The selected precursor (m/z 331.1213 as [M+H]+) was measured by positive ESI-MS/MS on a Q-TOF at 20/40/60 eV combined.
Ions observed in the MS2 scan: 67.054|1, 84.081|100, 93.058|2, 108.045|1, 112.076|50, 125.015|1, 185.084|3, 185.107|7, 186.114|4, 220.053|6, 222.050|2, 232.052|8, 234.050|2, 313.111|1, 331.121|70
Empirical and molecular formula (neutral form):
C18H19ClN2O2
Molecular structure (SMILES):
O=C(Nc1ccccc1Oc1ccccc1Cl)C1CCCNC1
Compound:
N-[2-(2-chlorophenoxy)phenyl]piperidine-3-carboxamide
